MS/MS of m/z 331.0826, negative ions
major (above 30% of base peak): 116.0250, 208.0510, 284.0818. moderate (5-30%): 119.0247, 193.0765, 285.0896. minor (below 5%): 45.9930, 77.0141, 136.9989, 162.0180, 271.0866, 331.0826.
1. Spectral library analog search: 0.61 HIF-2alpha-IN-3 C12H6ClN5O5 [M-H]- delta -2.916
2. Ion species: [M-H]-
3. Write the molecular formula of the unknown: C18H12N4O3
4. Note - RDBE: 15
5. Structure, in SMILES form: O=[N+]([O-])c1ccc(Nc2ccccc2-c2ccccc2)c2nonc12
6. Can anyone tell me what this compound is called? 10074-G5
7. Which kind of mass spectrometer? Orbitrap ID-X
8. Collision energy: NCE 30
